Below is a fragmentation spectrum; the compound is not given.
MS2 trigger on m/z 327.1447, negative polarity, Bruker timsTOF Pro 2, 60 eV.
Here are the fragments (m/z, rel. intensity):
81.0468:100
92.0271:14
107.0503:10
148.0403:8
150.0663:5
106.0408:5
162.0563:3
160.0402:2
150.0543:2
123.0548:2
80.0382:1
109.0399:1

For [M-H]- the neutral molecule weighs 327.1447 + 1.0073 = 328.1520.
Accurate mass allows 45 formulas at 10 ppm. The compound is C17H20N4O3 (-4.8 ppm, 10 rings plus double bonds).
Product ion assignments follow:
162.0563 C9H8NO2-, loss of C8H11N3O
150.0663 C7H8N3O-, loss of C10H11NO2
148.0403 C8H6NO2-, loss of C9H13N3O
107.0503 C7H7O-, loss of C10H12N4O2
106.0408 C5H4N3-, loss of C12H15NO3
92.0271 C4H2N3-, loss of C13H17NO3
81.0468 C4H5N2-, loss of C13H14N2O3
Here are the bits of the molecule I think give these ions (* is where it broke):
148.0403 *N(*)C(=O)c1cccc(OC)c1
107.0503 *c1cccc(OC)c1
81.0468 *c1nc[nH]c1C
Conclusion: 1-(3-methoxybenzoyl)-4-(5-methyl-1H-imidazole-4-carbonyl)piperazine, C17H20N4O3, COc1cccc(C(=O)N2CCN(C(=O)c3nc[nH]c3C)CC2)c1.
